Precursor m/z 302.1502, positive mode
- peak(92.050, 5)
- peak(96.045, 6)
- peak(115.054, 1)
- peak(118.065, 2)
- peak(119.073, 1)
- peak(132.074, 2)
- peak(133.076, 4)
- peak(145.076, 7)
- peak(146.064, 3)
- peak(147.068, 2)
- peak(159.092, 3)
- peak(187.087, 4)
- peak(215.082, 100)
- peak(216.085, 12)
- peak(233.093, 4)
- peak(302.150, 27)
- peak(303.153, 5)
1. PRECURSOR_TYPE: [M+H]+
2. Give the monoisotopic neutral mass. 301.1426
3. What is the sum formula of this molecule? C16H19N3O3
4. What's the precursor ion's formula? C16H20N3O3+
5. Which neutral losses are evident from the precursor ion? C4H9NO (morpholine) to 215.082
6. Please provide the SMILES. N#CCCCC(=O)Nc1cccc(C(=O)N2CCOCC2)c1
7. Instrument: Bruker timsTOF Pro 2
8. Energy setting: 20/40/60 eV combined
9. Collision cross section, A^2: 169.2
